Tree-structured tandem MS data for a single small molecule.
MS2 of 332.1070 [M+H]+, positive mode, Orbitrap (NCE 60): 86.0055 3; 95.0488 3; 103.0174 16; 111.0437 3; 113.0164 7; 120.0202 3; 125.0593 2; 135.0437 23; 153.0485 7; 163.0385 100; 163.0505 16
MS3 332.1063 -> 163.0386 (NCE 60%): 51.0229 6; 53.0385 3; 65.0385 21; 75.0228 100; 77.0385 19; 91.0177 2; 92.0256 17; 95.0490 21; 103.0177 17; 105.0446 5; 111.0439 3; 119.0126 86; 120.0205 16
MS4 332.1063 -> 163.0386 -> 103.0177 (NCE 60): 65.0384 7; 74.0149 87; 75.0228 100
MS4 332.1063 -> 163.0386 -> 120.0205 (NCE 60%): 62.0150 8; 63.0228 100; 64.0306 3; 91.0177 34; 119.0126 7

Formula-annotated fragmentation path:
C16H18N3O3S+ -(C7H11N3S)-> C9H7O3+ -(C2H4O2)-> C7H3O+
C16H18N3O3S+ -(C7H11N3S)-> C9H7O3+ -(C2H3O)-> C7H4O2+
{"formula": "C16H17N3O3S", "smiles": "COC(=O)c1ccc(C(=O)NC2CCN(c3nccs3)C2)cc1"}
